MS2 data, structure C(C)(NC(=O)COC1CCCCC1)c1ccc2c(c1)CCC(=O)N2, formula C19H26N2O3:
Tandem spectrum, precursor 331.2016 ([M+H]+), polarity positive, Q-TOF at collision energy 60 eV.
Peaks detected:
175.0870:22[C10H11N2O+] 174.0914:100[C11H12NO+] 172.0757:9[C11H10NO+] 156.0800:18[C11H10N+] 146.0952:19[C10H12N+] 133.0761:12[C8H9N2+] 132.0813:24[C9H10N+] 131.0718:16 130.0659:18[C9H8N+] 129.0694:12[C10H9+] 120.0809:12[C8H10N+] 118.0649:12[C8H8N+]
